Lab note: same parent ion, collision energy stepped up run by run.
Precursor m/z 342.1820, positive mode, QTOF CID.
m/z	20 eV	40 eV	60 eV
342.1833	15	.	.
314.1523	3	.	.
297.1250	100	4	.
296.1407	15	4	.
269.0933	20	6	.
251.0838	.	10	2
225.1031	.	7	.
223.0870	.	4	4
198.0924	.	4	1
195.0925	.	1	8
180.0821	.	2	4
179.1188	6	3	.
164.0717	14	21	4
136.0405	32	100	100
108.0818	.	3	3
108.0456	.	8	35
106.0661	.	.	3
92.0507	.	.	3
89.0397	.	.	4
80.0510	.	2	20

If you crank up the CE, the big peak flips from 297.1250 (C17H17N2O3+) to 136.0405 (C7H6NO2+).
1. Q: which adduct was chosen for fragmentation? [M+H]+
2. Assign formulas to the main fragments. 297.1250 C17H17N2O3+, 296.1407 C17H18N3O2+, 269.0933 C15H13N2O3+, 251.0838 C15H11N2O2+, 164.0717 C9H10NO2+, 136.0405 C7H6NO2+, 108.0456 C6H6NO+, 80.0510 C5H6N+
3. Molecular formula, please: C19H23N3O3
4. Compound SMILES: CCNC(=O)c1ccc(C)c(NC(=O)c2ccc(C)nc2OCC)c1
